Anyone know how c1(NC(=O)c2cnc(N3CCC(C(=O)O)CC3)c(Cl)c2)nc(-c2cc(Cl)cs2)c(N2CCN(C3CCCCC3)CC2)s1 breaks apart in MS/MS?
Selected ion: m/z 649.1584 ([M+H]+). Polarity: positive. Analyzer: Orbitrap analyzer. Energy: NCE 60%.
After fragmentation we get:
267.0533|100.0 55.0540|10.9 128.0702|9.1 82.0647|9.0 83.0851|2.7 226.0325|2.3
